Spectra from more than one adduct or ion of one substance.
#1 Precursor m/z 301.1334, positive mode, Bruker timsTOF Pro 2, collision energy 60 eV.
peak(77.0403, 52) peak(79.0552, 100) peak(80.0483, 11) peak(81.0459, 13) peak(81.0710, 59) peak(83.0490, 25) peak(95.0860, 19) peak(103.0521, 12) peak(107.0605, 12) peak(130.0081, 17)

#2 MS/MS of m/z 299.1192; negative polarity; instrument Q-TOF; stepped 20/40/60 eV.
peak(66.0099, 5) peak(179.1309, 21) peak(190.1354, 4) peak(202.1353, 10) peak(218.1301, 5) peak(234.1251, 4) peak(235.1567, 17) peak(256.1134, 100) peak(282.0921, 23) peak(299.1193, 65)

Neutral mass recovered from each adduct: 300.1261 from 301.1334 as [M+H]+, 300.1265 from 299.1192 as [M-H]-.
Provide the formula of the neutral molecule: C12H20N4O3S
Fragmentation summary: from the [M-H]- precursor, 282.0921 C12H16N3O3S-; 256.1134 C11H18N3O2S-; 66.0099 C2N3-
Structure, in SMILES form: CC(C(N)=O)S(=O)(=O)c1nc(CCC2CCCC2)n[nH]1
